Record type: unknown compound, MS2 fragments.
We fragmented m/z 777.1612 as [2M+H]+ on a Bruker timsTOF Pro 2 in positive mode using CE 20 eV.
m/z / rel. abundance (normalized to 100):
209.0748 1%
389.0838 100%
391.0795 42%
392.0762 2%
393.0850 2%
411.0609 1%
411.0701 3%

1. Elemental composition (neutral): C18H17ClN4O2S
2. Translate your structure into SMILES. O=C(c1cccs1)N1CCN(Cc2nnc(-c3ccccc3Cl)o2)CC1
